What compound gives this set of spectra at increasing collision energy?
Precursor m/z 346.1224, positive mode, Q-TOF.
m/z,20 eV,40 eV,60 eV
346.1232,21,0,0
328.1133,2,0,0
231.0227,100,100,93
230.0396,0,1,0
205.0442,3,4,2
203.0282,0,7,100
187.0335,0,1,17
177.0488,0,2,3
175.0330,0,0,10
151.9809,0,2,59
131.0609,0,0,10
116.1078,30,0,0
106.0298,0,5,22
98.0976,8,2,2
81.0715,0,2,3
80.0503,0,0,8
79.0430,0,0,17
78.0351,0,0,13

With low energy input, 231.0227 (C11H7N2O2S+) is the prominent product ion; with high energy input, 203.0282 (C10H7N2OS+) is.
1. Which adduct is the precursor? [M+H]+
2. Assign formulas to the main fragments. 231.0227 C11H7N2O2S+, 203.0282 C10H7N2OS+, 187.0335 C10H7N2S+, 175.0330 C9H7N2S+, 151.9809 C6H2NO2S+, 116.1078 C6H14NO+, 106.0298 C6H4NO+, 79.0430 C5H5N+
3. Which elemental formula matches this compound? C17H19N3O3S
4. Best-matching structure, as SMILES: O=C(Nc1ccsc1C(=O)NC1CCCCC1O)c1ccncc1
